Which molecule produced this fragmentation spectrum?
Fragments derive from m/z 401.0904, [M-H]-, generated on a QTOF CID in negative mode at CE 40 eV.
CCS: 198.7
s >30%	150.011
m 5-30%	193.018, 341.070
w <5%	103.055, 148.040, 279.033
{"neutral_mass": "402.0982", "precursor_ion": "C20H18ClN2O5-", "fragments": "341.070 C18H14ClN2O3-, 193.018 C9H6ClN2O-, 150.011 C8H5ClN-", "neutral_losses": "C2H4O2 (acetic acid) to 341.070", "formula": "C20H19ClN2O5", "rdbe": "12", "groups": "carboxylic acid; amide; methoxy; benzene ring; indole; aryl chloride", "smiles": "COc1ccc(C(CC(=O)O)NC(=O)c2[nH]c3ccccc3c2Cl)cc1OC"}
